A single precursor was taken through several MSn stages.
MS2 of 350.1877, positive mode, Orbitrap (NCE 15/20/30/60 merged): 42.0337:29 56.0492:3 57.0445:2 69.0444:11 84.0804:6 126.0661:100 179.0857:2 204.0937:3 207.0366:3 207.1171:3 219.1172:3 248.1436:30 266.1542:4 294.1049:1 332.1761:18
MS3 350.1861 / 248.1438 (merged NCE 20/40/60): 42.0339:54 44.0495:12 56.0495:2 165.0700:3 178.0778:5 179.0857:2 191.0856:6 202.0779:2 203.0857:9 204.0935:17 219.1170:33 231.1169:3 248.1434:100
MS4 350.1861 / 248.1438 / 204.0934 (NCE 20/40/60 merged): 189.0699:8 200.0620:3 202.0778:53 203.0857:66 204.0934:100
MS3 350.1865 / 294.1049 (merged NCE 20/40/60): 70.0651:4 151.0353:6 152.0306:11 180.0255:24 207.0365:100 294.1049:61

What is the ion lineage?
C21H24N3O2+, minus C3H6N2O2 gives C18H18N+, minus C2H6N gives C16H12+
Q: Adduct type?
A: [M+H]+
Q: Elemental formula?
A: C21H23N3O2
Q: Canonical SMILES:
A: Cc1noc(CN2CCC(O)(c3ccc(-c4ccccc4)cc3)CC2)n1
